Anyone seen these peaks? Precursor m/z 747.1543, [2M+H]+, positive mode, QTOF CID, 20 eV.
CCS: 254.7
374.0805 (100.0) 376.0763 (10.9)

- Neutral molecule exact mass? 373.0730
- Elemental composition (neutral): C15H17F2N3O2S2
